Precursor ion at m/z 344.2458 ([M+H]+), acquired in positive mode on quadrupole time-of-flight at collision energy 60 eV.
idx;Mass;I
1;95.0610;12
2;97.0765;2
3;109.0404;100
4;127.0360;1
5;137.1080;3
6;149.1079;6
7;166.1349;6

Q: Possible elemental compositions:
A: C19H29N5O (+3.8 ppm), C19H37NS2 (+5.2 ppm), C18H33NO5 (+7.7 ppm); 10 CHNOPSFCl formulas within 10 ppm
Q: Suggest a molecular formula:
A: C19H29N5O
Q: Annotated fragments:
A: 166.1349 C9H16N3+; 149.1079 C9H13N2+; 109.0404 C5H5N2O+; 95.0610 C5H7N2+
Q: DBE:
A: 8
Q: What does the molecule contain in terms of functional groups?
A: amide, pyrrolidine, pyrazole
Q: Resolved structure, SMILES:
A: CCC(CC)n1nc(C)cc1C(=O)N1CCC(Cc2cnn(C)c2)C1
